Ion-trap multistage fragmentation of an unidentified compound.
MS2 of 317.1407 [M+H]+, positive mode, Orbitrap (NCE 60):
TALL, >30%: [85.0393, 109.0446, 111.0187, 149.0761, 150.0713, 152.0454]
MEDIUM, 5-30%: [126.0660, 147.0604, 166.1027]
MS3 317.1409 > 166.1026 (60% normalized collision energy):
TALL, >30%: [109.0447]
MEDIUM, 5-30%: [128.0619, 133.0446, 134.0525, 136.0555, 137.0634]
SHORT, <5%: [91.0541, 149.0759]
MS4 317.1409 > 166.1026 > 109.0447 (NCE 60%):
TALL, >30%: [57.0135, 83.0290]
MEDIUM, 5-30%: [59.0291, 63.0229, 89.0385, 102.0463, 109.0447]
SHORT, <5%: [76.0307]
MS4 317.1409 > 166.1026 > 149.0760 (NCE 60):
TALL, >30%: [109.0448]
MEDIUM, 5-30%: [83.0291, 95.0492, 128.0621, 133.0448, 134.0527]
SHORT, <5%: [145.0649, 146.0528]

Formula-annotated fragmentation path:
C16H18FN4O2+ -(C6H5N3O2)-> C10H13FN+ -(C3H7N)-> C7H6F+
C16H18FN4O2+ -(C6H5N3O2)-> C10H13FN+ -(H3N)-> C10H10F+
Formula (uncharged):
C16H17FN4O2
Which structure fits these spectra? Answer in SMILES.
C(=O)(Nc1cc(OC)ncn1)N1CCc2cccc(F)c2C1C
